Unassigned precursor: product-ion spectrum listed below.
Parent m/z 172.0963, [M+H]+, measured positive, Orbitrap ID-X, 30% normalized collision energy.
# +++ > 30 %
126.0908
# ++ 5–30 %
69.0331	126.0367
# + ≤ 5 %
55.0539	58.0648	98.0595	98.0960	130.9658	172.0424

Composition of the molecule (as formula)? C8H13NO3
Best-matching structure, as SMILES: CCC(C(=O)O)N1CCCC1=O
